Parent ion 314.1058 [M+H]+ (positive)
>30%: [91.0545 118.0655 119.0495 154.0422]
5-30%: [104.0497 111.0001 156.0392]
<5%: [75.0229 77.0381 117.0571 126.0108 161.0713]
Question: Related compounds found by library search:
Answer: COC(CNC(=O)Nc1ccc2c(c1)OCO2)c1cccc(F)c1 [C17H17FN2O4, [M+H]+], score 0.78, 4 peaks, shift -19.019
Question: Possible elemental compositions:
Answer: C17H16ClN3O (+1.1 ppm), C8H17F5N3O2P (+2.1 ppm), C7H14ClF2N9O (+2.3 ppm), C15H21ClNO2P (-4.2 ppm); 46 CHNOPSFCl formulas within 10 ppm
Question: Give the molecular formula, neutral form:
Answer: C17H16ClN3O
Question: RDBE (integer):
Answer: 11
Question: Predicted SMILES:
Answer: Cc1cccc(-c2nnc(C(C)Nc3ccc(Cl)cc3)o2)c1
Question: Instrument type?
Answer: Bruker timsTOF Pro 2
Question: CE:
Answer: 60 eV
Question: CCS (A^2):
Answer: 175.4
